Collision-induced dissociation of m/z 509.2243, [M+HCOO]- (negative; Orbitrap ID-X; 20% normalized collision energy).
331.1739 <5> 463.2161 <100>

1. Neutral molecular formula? C21H36O11
2. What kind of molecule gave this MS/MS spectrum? Carbohydrates and carbohydrate conjugates
3. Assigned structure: CC12CCC(C(OC3OC(COC4OCC(O)(CO)C4O)C(O)C(O)C3O)C1)C(C)(C)O2
